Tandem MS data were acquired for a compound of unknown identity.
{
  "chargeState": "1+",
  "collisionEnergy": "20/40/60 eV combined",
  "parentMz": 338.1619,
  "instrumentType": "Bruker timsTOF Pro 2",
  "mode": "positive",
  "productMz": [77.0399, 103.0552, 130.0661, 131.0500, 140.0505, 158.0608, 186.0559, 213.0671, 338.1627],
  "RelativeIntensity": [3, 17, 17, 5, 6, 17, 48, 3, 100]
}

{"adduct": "[M+H]+", "formula": "C18H19N5O2", "smiles": "CCc1nnc2n1CCN(C(=O)c1ccc(-c3ccco3)nc1C)C2"}
